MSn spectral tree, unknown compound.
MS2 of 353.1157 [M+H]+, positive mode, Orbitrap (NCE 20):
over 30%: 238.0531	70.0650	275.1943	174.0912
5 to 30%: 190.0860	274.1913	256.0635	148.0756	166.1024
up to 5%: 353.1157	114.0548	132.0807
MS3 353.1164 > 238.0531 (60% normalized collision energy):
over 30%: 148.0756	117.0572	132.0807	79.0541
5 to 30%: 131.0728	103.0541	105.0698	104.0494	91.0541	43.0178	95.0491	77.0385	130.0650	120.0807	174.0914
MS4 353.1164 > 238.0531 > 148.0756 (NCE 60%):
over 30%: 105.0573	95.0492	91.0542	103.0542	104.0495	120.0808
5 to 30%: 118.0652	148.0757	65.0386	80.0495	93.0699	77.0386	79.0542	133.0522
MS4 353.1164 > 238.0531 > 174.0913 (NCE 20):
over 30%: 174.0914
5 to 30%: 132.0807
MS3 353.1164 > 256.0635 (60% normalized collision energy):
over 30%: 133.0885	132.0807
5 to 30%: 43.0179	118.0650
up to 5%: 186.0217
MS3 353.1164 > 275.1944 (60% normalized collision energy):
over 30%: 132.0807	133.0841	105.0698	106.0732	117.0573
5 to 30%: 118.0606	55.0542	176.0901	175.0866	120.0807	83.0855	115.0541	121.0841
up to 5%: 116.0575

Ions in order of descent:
C16H21N2O5S+ -(C5H9NO2)-> C11H12NO3S+ -(C2H2O2S)-> C9H10NO+
C16H21N2O5S+ -(C5H9NO2)-> C11H12NO3S+ -(O2S)-> C11H12NO+
C16H21N2O5S+ -(C5H7NO)-> C11H14NO4S+
Question: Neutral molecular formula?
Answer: C16H20N2O5S
Question: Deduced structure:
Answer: C=CCN(CC(=O)O)S(=O)(=O)c1ccc2c(c1)CCCN2C(C)=O
